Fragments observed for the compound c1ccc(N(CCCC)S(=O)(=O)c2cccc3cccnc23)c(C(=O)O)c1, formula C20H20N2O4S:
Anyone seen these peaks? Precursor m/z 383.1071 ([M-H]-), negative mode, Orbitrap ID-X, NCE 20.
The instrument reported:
mz[64.970] = 5 = HO2S-;
mz[116.050] = 15 = C8H6N-;
mz[148.112] = 7 = C10H14N-;
mz[212.074] = 3 = C10H14NO2S-;
mz[217.076] = 56;
mz[273.139] = 3;
mz[275.154] = 100;
mz[339.116] = 11 = C19H19N2O2S-;
mz[383.107] = 13 = C20H19N2O4S-
